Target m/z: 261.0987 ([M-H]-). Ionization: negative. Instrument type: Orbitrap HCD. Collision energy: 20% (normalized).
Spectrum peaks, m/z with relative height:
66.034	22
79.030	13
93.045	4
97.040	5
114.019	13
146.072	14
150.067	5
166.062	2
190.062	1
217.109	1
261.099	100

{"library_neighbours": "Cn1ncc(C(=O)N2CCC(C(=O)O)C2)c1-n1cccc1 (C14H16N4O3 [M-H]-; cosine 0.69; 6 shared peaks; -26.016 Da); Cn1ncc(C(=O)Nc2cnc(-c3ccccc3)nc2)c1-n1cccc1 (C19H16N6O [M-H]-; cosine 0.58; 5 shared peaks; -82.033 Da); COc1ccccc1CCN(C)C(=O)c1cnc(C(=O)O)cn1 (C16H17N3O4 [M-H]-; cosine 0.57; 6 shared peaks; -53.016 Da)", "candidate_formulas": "C12H22O2S2 (-0.6 ppm), C7H15ClN8O (+0.9 ppm), C12H14N4O3 (-2.3 ppm), C7H14F4N4O2 (+2.6 ppm), C12H17ClF2N2 (+4.4 ppm); 9 CHNOPSFCl formulas within 5 ppm", "formula": "C12H14N4O3", "fragments": "150.067 C7H8N3O-; 146.072 C8H8N3-; 114.019 C4H4NO3-; 93.045 C5H5N2-; 79.030 C4H3N2-; 66.034 C4H4N-", "smiles": "CC(NC(=O)c1cnn(C)c1-n1cccc1)C(=O)O", "name": "(2R)-2-{[1-methyl-5-(1H-pyrrol-1-yl)-1H-pyrazol-4-yl]formamido}propanoic acid"}
